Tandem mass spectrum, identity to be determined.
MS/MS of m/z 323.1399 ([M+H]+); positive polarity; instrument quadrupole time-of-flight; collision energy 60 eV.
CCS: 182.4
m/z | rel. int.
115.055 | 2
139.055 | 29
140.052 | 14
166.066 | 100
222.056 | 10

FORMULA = C19H18N2O3
SMILES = O=C(c1ccc2nc(-c3ccccc3)oc2c1)N1CCC(O)CC1
